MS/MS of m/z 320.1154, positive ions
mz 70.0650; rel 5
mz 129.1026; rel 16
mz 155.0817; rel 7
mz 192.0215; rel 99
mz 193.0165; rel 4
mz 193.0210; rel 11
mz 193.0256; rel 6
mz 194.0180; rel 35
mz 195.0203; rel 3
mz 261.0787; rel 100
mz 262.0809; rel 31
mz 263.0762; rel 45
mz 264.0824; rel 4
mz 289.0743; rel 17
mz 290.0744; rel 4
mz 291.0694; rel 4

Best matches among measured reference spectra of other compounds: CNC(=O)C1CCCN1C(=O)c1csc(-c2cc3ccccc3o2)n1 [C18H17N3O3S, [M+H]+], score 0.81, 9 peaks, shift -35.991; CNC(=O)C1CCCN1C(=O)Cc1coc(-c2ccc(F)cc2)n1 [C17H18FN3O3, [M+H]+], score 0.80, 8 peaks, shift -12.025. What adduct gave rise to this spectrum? [M+H]+. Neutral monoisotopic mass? 319.1088. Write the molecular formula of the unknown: C16H18ClN3O2. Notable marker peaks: 70.0650 = pyrrolinium (proline/pyrrolidine immonium). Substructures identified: amide; benzene ring; indole; pyrrolidine; aryl chloride. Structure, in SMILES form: c12cc(C)ccc1[nH]c(C(=O)N1CCCC1C(=O)NC)c2Cl. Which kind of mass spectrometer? Bruker timsTOF Pro 2. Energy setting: 20 eV. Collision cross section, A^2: 173.2.
